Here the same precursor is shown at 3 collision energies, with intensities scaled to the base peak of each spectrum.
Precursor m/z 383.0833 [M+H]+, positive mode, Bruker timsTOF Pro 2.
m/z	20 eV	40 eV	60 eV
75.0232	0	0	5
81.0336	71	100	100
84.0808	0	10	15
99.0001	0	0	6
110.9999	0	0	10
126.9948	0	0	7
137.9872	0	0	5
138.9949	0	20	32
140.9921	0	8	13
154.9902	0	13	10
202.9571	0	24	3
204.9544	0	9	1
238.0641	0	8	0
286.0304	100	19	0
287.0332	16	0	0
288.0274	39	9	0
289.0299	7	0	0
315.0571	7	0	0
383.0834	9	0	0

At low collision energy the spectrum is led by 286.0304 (C12H13ClNO3S+); at high energy, 81.0336 (C5H5O+) takes over.
Label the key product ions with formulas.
286.0304 C12H13ClNO3S+; 202.9571 C7H4ClO3S+; 138.9949 C7H4ClO+; 110.9999 C6H4Cl+; 84.0808 C5H10N+; 81.0336 C5H5O+
Which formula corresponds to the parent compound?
C17H19ClN2O4S
Identify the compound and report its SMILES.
O=C(NCc1ccco1)c1cc(S(=O)(=O)N2CCCCC2)ccc1Cl
